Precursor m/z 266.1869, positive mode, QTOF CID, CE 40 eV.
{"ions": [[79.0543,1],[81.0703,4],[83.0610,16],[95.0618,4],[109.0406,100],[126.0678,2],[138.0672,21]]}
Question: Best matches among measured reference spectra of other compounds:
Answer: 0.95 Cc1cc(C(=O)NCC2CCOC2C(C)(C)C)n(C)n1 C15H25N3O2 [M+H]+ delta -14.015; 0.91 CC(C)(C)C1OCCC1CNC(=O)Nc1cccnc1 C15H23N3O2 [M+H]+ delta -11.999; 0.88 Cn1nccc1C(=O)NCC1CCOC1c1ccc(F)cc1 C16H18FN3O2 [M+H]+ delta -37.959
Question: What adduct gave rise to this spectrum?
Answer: [M+H]+
Question: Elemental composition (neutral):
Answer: C14H23N3O2
Question: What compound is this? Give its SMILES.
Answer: Cn1nccc1C(=O)NCC1CCOC1C(C)(C)C
